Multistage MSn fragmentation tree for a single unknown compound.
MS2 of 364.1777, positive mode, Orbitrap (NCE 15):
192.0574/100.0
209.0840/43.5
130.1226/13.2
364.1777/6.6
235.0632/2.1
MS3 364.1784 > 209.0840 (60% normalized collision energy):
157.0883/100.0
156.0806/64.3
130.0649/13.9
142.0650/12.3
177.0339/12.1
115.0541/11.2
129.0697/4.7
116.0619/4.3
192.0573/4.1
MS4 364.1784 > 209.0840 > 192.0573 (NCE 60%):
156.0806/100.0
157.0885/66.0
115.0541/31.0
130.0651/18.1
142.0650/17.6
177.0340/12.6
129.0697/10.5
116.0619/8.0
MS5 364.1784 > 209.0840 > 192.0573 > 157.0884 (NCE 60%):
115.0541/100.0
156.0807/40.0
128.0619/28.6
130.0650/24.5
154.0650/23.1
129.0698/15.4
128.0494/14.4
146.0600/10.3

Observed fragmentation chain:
C19H27ClN3O2+ -(C8H13NO2)-> C11H14ClN2+ -(H3N)-> C11H11ClN+ -(Cl)-> C11H11N+
Adduct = [M+H]+
Formula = C19H26ClN3O2
Smiles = Cn1cc(CCNC(=O)NC2CCC(CO)CC2)c2ccc(Cl)cc21
